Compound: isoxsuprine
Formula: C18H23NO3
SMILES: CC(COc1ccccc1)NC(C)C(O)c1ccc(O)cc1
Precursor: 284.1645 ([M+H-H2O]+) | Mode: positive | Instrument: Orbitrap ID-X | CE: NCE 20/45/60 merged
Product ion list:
79.0539 16
95.0489 21
105.0696 28
107.0489 64
133.0647 17
135.0801 14
150.0912 25
284.1650 100
